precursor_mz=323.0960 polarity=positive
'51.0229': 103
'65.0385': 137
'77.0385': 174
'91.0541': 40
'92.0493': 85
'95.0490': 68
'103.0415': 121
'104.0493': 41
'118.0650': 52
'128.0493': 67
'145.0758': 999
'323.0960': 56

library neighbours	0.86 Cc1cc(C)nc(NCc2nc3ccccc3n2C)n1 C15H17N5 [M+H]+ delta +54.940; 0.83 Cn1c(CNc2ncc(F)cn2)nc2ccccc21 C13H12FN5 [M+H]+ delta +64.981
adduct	[M+H]+
neutral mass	322.0888
formula	C17H14N4OS
diagnostic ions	77.0385 = phenyl
smiles	Cn1c(CSc2nc(=O)c3ccccc3[nH]2)nc2ccccc21
instrument	Orbitrap ID-X, MSn scans merged into one pseudo-MS2
collision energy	stepped or merged NCE 20/30/40/60
